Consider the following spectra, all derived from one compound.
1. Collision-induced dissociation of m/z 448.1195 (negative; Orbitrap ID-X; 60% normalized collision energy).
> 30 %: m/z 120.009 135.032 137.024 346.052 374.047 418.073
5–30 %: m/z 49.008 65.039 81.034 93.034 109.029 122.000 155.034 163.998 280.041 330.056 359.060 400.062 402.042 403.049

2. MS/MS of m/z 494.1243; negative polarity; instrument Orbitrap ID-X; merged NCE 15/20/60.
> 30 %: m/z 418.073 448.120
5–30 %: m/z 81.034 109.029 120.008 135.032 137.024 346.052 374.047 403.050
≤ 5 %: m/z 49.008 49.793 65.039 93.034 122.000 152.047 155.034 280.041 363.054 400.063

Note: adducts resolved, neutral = 449.1268 from 448.1195 as [M-H]-; 449.1261 from 494.1243 as [M+HCOO]-.
Provide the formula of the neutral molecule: C25H20FNO6
Which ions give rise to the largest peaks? from the [M-H]- precursor, 418.073 C23H13FNO6-, 400.062 C23H11FNO5-
Q: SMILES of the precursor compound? COc1cc(C(=O)Nc2ccc3oc(-c4ccccc4F)cc(=O)c3c2)cc(OC)c1OC
